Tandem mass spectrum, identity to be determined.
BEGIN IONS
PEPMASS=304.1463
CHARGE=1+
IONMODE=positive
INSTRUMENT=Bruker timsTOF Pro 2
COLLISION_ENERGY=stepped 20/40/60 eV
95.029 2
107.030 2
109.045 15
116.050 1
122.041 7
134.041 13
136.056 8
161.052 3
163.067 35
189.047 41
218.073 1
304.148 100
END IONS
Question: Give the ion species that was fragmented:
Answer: [M+H]+
Question: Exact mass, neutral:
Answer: 303.1383
Question: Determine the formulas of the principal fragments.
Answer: 189.047 C10H6FN2O+, 163.067 C9H8FN2+, 109.045 C7H6F+
Question: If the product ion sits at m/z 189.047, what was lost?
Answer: C6H13NO
Question: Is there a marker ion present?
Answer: 109.045 = fluorobenzyl
Question: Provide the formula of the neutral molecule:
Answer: C16H18FN3O2
Question: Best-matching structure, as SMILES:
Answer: O=C(NCC1CCCOC1)c1cncn1-c1ccc(F)cc1
